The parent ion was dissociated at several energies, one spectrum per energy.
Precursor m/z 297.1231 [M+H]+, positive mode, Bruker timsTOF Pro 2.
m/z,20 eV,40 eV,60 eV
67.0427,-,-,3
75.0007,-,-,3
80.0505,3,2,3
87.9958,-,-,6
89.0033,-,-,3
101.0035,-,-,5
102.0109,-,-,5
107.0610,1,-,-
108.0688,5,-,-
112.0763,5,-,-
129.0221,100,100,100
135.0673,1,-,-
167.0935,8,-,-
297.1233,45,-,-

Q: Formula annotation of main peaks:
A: 129.0221 C5H6ClN2+
Q: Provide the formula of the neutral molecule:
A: C12H17ClN6O
Q: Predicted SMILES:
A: COC1CN(Cc2c(Cl)cnn2C)CC1c1c[nH]nn1
